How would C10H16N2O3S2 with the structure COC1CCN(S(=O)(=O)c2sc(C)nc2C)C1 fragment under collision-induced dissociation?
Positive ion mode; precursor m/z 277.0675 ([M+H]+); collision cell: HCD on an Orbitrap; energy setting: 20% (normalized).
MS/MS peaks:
{70.9949, 21}
{102.0912, 26}
{112.0214, 53}
{114.0371, 20}
{164.0375, 91}
{175.9834, 55}
{277.0675, 999}
